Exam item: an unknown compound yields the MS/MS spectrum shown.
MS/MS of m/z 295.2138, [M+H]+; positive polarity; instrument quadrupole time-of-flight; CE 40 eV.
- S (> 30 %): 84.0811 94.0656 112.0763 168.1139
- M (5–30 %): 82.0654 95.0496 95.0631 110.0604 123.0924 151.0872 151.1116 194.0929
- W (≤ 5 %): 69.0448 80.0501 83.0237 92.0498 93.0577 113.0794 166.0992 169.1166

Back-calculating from [M+H]+, 295.2138 - 1.0073 yields a neutral mass of 294.2065 Da.
Entry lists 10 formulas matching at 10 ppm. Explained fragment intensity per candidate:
C8H26N10S +0.9 ppm, 19%
C15H26N4O2 +3.2 ppm, 95%
C10H27ClN8 +6.1 ppm, 28%
C8H23FN10O +8.5 ppm, 35%
C10H24F2N8 -9.1 ppm, 21%
Assigned: C15H26N4O2; ppm error +3.2; rings + double bonds 5.
Breaking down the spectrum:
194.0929 C9H12N3O2+, loss of C6H15N
168.1139 C8H14N3O+, loss of C7H13NO
151.0872 C8H11N2O+, loss of C7H16N2O
112.0763 C6H10NO+, loss of C9H17N3O
110.0604 C6H8NO+, loss of C9H19N3O
94.0656 C6H8N+, loss of C9H19N3O2
84.0811 C5H10N+, loss of C10H17N3O2; tetrahydropyridinium (piperidine type)
Here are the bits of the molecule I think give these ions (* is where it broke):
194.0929 *C(=O)N1CCC(c2nc(C)no2)CC1
168.1139 *N1CCC(c2nc(C)no2)CC1
151.0872 *CCC(CC*)c1nc(C)no1
110.0604 *C(=O)N1CCC(*)CC1
Best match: N-(2-ethylbutyl)-4-(3-methyl-1,2,4-oxadiazol-5-yl)piperidine-1-carboxamide (C15H26N4O2), SMILES CCC(CC)CNC(=O)N1CCC(c2nc(C)no2)CC1
